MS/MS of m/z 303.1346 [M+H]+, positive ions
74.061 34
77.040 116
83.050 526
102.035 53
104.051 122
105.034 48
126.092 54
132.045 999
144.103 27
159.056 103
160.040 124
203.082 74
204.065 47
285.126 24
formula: C16H18N2O4
smiles: O=C(Cc1noc2ccccc12)N1CCOC2(CCOC2)C1
instrument: Bruker timsTOF Pro 2
collision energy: 40 eV
ccs: 168.1
